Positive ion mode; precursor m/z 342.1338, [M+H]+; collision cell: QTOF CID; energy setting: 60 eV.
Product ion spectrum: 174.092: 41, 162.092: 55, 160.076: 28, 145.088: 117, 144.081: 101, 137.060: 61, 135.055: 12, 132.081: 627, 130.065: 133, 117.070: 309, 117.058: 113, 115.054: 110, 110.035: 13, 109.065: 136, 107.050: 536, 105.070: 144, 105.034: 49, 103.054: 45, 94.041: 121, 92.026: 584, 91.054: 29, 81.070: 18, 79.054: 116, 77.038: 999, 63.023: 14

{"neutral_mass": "341.1263", "precursor_ion": "C19H20NO5+", "fragments": "132.081 C9H10N+; 130.065 C9H8N+; 117.070 C9H9+; 109.065 C7H9O+; 107.050 C7H7O+; 105.070 C8H9+; 92.026 C6H4O+; 77.038 C6H5+", "diagnostic_ions": "77.038 = phenyl", "formula": "C19H19NO5", "rdbe": "11", "groups": "carboxylic acid; amide; methoxy; benzene ring", "smiles": "COc1cccc(OCC(=O)N2CCc3ccccc3C2C(=O)O)c1"}
